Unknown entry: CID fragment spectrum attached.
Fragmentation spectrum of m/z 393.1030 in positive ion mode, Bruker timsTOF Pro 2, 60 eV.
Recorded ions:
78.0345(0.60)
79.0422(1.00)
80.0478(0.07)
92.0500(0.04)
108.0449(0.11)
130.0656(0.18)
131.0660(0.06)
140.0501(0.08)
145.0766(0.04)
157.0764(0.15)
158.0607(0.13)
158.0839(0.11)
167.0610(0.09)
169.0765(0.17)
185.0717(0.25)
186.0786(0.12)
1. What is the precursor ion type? [M+H]+
2. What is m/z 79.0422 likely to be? C5H5N+
3. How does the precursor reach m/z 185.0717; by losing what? C9H8N2O2S
4. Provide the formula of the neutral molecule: C20H16N4O3S
5. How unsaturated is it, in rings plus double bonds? 15
6. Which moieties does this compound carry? aniline nitrogen; sulfonamide; benzene ring; pyridine; pyrazole
7. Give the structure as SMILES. O=S(=O)(Nc1ccc(Oc2ccccn2)cc1)c1cnn(-c2ccccc2)c1
